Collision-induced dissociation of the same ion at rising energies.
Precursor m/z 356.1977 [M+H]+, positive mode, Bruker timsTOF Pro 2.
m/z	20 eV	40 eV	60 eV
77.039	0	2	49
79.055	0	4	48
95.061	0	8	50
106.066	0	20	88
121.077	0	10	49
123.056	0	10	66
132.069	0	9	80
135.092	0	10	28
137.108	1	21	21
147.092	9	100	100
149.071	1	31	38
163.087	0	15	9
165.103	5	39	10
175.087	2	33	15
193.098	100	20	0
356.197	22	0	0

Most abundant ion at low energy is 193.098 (C10H13N2O2+); at high energy it is 147.092 (C9H11N2+).
Which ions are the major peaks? 193.098 C10H13N2O2+, 175.087 C10H11N2O+, 165.103 C9H13N2O+, 163.087 C9H11N2O+, 149.071 C8H9N2O+, 147.092 C9H11N2+, 137.108 C8H13N2+, 135.092 C8H11N2+
Formula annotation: C20H25N3O3
Best-matching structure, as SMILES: CC1CN(C(=O)c2cn(C)nc2C2CCOCC2)Cc2ccccc2O1
